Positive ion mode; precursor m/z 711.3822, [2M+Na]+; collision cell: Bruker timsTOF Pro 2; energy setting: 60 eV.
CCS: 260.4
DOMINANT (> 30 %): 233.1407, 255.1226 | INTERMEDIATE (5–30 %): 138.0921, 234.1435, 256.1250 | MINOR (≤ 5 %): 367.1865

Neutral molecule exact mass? 344.1961
State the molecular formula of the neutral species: C17H24N6O2
Annotate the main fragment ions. 255.1226 C12H16N4NaO+; 233.1407 C12H17N4O+; 138.0921 C8H12NO+
Deduced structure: CCCc1noc(C(C)N2CCC(C(=O)Nc3ncccn3)CC2)n1
What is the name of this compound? 1-[1-(3-propyl-1,2,4-oxadiazol-5-yl)ethyl]-N-(pyrimidin-2-yl)piperidine-4-carboxamide
